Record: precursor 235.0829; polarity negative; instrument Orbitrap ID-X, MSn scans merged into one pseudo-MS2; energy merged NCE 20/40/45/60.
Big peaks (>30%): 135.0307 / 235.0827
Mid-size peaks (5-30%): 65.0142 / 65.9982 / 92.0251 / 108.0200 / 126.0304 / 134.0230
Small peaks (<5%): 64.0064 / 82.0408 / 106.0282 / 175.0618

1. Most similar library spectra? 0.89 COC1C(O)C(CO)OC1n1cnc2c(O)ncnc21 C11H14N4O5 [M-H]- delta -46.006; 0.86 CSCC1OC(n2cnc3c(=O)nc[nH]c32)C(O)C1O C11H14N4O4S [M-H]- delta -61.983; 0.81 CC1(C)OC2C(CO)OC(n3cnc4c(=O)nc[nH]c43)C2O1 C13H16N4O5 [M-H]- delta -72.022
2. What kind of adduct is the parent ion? [M-H]-
3. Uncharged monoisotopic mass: 236.0909
4. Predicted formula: C10H12N4O3
5. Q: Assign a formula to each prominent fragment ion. 175.0618 C8H7N4O-; 135.0307 C5H3N4O-; 134.0230 C5H2N4O-
6. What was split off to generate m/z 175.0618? C2H4O2
7. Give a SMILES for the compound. O=c1nc[nH]c2c1ncn2C1CCC(CO)O1
8. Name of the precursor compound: didanosine
